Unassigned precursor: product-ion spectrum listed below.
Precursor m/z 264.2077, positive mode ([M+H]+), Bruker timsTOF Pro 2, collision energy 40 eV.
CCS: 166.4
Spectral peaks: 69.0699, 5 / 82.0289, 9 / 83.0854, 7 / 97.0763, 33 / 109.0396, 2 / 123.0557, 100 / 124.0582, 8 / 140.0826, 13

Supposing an [M+H]+ ion, M works out to 264.2077 - 1.0073 = 263.2004 Da.
With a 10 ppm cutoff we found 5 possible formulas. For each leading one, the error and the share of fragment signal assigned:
C15H25N3O +2.5 ppm, 95%
C13H30NO2P -3.8 ppm, 70%
C14H30ClNO -4.4 ppm, 56%
m/z 97.0763 fits C15H25N3O (as C5H9N2+) and rules out C13H30NO2P.
The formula C15H25N3O best accounts for the observed fragments, at +2.5 ppm and RDBE 5.
Explaining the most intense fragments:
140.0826 C6H10N3O+, loss of C9H16
123.0557 C6H7N2O+, loss of C9H19N
97.0763 C5H9N2+, loss of C10H17NO
83.0854 C6H11+, loss of C9H15N3O
82.0289 C4H4NO+, loss of C11H22N2
69.0699 C5H9+, loss of C10H17N3O
Fragmentation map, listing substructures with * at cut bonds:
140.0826 *NC(=O)c1cnn(C)c1C
123.0557 *C(=O)c1cnn(C)c1C
97.0763 *c1cnn(C)c1C
83.0854 *C1CCCCC1
Result: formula C15H25N3O, SMILES CCC(NC(=O)c1cnn(C)c1C)C1CCCCC1
